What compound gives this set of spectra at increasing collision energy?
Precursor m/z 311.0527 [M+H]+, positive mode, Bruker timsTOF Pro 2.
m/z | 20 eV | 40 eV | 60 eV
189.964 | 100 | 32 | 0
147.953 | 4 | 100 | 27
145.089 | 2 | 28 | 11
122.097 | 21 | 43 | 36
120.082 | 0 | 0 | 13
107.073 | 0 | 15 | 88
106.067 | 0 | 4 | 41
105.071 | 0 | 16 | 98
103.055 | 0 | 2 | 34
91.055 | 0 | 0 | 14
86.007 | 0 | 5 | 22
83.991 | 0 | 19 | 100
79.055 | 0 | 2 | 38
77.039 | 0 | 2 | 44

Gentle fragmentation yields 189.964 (C5H4NO3S2+) as the main ion, while stronger fragmentation makes 83.991 (C3H2NS+) the main ion.
- Determine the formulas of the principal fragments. 189.964 C5H4NO3S2+; 147.953 C3H2NO2S2+; 145.089 C10H11N+; 122.097 C8H12N+; 120.082 C8H10N+; 107.073 C7H9N+; 105.071 C8H9+; 103.055 C8H7+
- Molecular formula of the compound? C13H14N2O3S2
- Report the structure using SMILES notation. Cc1cc(C)cc(NC(=O)CS(=O)(=O)c2nccs2)c1
- Give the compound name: N-(3,5-dimethylphenyl)-2-(1,3-thiazole-2-sulfonyl)acetamide
